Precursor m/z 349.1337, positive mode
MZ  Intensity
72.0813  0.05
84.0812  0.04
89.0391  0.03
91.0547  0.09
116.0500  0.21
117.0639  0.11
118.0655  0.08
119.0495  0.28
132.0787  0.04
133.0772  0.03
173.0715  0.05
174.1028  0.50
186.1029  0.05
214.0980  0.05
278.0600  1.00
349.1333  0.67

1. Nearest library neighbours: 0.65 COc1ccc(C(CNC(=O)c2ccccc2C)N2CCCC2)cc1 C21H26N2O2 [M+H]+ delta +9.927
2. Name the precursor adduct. [M+H]+
3. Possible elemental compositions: C13H27ClF2N2S2 (-2.3 ppm), C16H20N4O3S (+2.3 ppm), C14H22F5O2P (-3.8 ppm), C10H22F2N4O5S (-4.2 ppm), C11H24ClF2N4O2P (-8.4 ppm); 86 CHNOPSFCl formulas within 10 ppm
4. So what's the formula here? C16H20N4O3S
5. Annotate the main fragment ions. 278.0600 C12H12N3O3S+, 174.1028 C10H12N3+, 91.0547 C7H7+, 84.0812 C5H10N+, 72.0813 C4H10N+
6. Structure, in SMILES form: Cc1ccccc1-c1nnc(S(=O)(=O)CC(=O)N(C)C2CC2)n1C
7. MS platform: Bruker timsTOF Pro 2
8. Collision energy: 20/40/60 eV combined
9. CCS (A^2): 180.6
